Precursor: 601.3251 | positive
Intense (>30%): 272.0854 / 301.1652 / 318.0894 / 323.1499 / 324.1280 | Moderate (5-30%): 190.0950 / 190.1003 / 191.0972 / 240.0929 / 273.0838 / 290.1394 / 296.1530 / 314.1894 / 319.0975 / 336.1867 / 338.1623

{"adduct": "[2M+H]+", "formula": "C16H20N4O2", "smiles": "C1(NC(=O)NCc2noc(-c3ccccc3C)n2)CC(C)C1", "instrument": "Bruker timsTOF Pro 2", "collision_energy": "20 eV", "ccs": "244.8"}
